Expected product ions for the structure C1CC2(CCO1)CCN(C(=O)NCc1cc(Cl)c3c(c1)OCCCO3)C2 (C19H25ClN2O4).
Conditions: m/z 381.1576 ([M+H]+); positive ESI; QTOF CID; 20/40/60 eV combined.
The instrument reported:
High [30-100%] | 168.1024 [C9H14NO2+], 169.0059 [C8H6ClO2+], 197.0370 [C10H10ClO2+], 381.1582 [C19H26ClN2O4+]
Mid [5-30%] | 105.0704 [C8H9+], 138.0922 [C8H12NO+], 142.1233 [C8H16NO+], 157.0057 [C7H6ClO2+], 197.1287 [C10H17N2O2+]
Low [0-5%] | 79.0553 [C6H7+], 133.0656 [C9H9O+], 150.0920 [C9H12NO+]
CCS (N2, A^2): 196.3
